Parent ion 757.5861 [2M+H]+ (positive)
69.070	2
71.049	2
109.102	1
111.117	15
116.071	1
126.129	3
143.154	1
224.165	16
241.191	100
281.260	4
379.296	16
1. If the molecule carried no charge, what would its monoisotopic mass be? 378.2882
2. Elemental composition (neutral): C22H38N2O3
3. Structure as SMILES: CCC1CCC(C(=O)NCC2CCC(CNC(=O)C3CCCO3)CC2)CC1
4. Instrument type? Bruker timsTOF Pro 2
5. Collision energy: 60 eV
6. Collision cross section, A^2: 287.8
